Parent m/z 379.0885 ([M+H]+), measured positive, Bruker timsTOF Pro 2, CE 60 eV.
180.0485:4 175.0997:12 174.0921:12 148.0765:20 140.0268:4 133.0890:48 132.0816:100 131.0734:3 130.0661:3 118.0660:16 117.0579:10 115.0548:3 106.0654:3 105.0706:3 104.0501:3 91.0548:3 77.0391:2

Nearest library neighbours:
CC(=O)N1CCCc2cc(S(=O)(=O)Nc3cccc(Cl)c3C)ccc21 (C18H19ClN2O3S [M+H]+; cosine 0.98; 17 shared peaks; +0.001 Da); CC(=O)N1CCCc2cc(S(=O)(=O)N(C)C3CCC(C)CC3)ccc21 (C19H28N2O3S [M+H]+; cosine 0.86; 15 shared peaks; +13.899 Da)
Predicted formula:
C18H19ClN2O3S
PRECURSOR_FORMULA:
C18H20ClN2O3S+
Which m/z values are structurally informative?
91.0548 = benzyl/tropylium
Double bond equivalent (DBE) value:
10
Q: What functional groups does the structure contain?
amide; aniline nitrogen; sulfonamide; benzene ring; aryl chloride
Which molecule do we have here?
1-acetyl-N-(5-chloro-2-methylphenyl)-1,2,3,4-tetrahydroquinoline-6-sulfonamide
Proposed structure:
CC(=O)N1CCCc2cc(S(=O)(=O)Nc3cc(Cl)ccc3C)ccc21
